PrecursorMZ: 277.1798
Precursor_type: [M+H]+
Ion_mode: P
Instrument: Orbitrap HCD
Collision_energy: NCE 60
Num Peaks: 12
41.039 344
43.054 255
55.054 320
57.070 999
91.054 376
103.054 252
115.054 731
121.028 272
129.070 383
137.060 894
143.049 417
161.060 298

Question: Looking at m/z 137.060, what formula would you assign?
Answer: C8H9O2+
Question: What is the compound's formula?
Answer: C17H24O3
Question: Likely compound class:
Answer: Hydroxycinnamic acids and derivatives
Question: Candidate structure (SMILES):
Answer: c1(OC)cc(C=CC(=O)CCCCCCC)ccc1O
